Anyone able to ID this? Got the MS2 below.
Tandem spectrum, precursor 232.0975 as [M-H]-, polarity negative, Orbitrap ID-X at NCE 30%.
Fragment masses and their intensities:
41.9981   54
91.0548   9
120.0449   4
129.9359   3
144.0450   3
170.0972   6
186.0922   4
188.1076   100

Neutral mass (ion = [M-H]-): 232.0975 + 1.0073 = 233.1048 Da.
7 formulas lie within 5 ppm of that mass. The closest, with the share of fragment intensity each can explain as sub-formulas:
C13H15NO3 -1.8 ppm, 98%
C8H16ClN5O +1.9 ppm, 34%
C7H16N5O2P +2.6 ppm, 38%
C6H12FN7O2 +4.8 ppm, 38%
Under C13H15NO3, m/z 170.0972 reads as C12H12N-; under C7H16N5O2P it has no valid formula.
Going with C13H15NO3 here - most fragments fit it, -1.8 ppm off, RDBE 7.
Diagnostic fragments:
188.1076 C12H14NO-, loss of carbon dioxide (CO2)
186.0922 C12H12NO-, loss of formic acid (or H2O + CO) (CH2O2)
170.0972 C12H12N-, loss of CH2O3
144.0450 C9H6NO-, loss of C4H8O2
120.0449 C7H6NO-, loss of C6H8O2
91.0548 C7H7-, loss of C6H7NO3
41.9981 CNO-, loss of C12H14O2; cyanate
Fragments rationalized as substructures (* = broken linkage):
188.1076 *C(C(C)C)N1Cc2ccccc2C1=O
186.0922 *C(C(C)C)N1Cc2ccccc2C1=O
144.0450 *C(*)N1Cc2ccccc2C1=O
91.0548 *Cc1ccccc1*
Confirmed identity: (2R)-3-methyl-2-(1-oxo-2,3-dihydro-1H-isoindol-2-yl)butanoic acid, C13H15NO3, CC(C)C(C(=O)O)N1Cc2ccccc2C1=O
Biosynthetic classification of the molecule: Alkaloids; Pseudoalkaloids; Isoindole alkaloids
